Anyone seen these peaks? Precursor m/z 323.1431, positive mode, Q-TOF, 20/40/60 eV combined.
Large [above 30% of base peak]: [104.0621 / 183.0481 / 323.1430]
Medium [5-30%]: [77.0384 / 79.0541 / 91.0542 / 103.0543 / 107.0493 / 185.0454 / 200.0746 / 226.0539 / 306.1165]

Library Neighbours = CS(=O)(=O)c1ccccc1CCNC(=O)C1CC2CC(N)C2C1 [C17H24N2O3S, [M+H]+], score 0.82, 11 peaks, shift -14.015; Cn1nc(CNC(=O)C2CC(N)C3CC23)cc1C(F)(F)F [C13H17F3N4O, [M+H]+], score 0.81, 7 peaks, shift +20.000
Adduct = [M+H]+
Candidate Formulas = C16H22N2O3S (+2.2 ppm), C21H19FO2 (-3.4 ppm), C19H18F4 (+4.2 ppm), C10H22ClF3N4O2 (-7.8 ppm); 45 CHNOPSFCl formulas within 10 ppm
Formula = C16H22N2O3S
Fragments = 306.1165 C16H20NO3S+; 226.0539 C10H12NO3S+; 183.0481 C9H11O2S+; 104.0621 C8H8+; 77.0384 C6H5+
Diagnostic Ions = 91.0542 = benzyl/tropylium, 77.0384 = phenyl
Smiles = CS(=O)(=O)c1ccccc1CCNC(=O)C1CC(N)C2CC12
